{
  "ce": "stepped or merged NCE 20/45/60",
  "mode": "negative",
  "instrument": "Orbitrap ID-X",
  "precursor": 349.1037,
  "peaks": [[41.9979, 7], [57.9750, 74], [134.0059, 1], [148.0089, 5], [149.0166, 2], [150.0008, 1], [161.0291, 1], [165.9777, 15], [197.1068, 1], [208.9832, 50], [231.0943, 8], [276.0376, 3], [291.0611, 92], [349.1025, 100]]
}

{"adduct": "[M-H]-", "formula": "C17H22N2O2S2", "smiles": "n1(C2CCCCC2)c(=S)[nH]c2sc3c(c2c1=O)CC(C)(C)OC3", "name": "3-cyclohexyl-6,6-dimethyl-2-thioxo-1,2,3,5,6,8-hexahydro-4H-pyrano[4',3':4,5]thieno[2,3-d]pyrimidin-4-one"}
